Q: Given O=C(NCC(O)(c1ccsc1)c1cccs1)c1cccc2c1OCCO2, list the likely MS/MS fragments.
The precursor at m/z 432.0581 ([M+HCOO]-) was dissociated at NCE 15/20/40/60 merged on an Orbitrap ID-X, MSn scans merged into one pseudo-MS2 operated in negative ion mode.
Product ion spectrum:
44.998 <100>; 82.996 <14>; 92.027 <4>;
109.029 <5>; 126.986 <5>; 135.045 <11>;
138.002 <11>; 165.997 <34>; 257.015 <12>;
258.023 <12>; 302.049 <35>; 386.053 <7>
